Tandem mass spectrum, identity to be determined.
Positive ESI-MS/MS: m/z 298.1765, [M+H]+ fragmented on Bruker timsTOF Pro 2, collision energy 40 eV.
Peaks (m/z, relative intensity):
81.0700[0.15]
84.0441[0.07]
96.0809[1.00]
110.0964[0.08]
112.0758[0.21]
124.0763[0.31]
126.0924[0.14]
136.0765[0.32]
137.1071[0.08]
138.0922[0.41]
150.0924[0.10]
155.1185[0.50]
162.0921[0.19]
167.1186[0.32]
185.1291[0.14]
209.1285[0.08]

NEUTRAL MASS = 297.1689
PRECURSOR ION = C14H24N3O4+
FORMULA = C14H23N3O4
RDBE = 5
GROUPS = amide; alcohol; piperidine
SMILES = CNC(=O)CC1(O)CCCN(C(=O)C2CN(C(C)=O)C2)C1
NAME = 2-[1-(1-acetylazetidine-3-carbonyl)-3-hydroxypiperidin-3-yl]-N-methylacetamide
